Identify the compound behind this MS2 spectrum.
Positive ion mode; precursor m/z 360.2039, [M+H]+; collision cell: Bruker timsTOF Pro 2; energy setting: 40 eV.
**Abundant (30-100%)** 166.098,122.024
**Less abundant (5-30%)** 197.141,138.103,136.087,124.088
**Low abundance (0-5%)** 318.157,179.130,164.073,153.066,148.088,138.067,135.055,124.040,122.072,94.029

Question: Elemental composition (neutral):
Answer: C18H25N5O3
Question: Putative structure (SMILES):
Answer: CC(C)Oc1ncccc1C(=O)N(C)CC1OCCC1c1nc(C)n[nH]1
